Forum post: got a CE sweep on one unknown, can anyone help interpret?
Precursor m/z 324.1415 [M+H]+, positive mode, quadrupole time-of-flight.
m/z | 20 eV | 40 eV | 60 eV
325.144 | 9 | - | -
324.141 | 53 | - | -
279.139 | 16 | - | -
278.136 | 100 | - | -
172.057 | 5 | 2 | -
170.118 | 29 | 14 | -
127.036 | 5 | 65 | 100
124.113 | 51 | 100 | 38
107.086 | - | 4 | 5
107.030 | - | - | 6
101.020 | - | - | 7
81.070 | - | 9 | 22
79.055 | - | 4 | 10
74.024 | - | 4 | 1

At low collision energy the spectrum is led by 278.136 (C16H18F2NO+); at high energy, 127.036 (C7H5F2+) takes over.
Question: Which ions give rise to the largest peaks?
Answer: 278.136 C16H18F2NO+, 170.118 C9H16NO2+, 127.036 C7H5F2+, 124.113 C8H14N+, 81.070 C6H9+
Question: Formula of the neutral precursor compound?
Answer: C17H19F2NO3
Question: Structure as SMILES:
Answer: O=C(O)C1CC2CCCCC2N1C(=O)Cc1cccc(F)c1F
